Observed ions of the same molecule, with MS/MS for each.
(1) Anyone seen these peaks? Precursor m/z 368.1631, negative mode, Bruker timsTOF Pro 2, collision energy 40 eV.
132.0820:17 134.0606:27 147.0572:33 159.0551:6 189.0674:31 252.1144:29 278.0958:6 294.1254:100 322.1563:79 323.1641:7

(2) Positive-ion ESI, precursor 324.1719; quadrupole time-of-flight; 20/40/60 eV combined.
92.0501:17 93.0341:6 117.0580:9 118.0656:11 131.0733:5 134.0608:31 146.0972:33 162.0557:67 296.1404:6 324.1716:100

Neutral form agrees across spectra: 323.1649 from 368.1631 as [M+HCOO]-; 323.1646 from 324.1719 as [M+H]+.
formula	C19H21N3O2
fragments	from the [M+HCOO]- precursor, 322.1563 C19H20N3O2-, 294.1254 C17H16N3O2-, 252.1144 C15H14N3O-, 189.0674 C10H9N2O2-, 147.0572 C8H7N2O-
name	3-acetamido-N-{[1-(pyridin-2-yl)cyclobutyl]methyl}benzamide
smiles	CC(=O)Nc1cccc(C(=O)NCC2(c3ccccn3)CCC2)c1
